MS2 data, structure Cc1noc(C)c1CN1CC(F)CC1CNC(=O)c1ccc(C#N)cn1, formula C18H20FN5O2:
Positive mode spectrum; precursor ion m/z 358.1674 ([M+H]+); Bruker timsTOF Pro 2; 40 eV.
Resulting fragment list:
m/z | Intensity | ion
68.0505 | 54 | C4H6N+
82.0659 | 3 | C5H8N+
102.0719 | 13 | C5H9FN+
110.0606 | 100 | 
131.0245 | 4 | C7H3N2O+
231.1051 | 16 | C12H12FN4+
232.0887 | 24 | C12H11FN3O+
249.1157 | 7 | C12H14FN4O+
CCS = 185.3
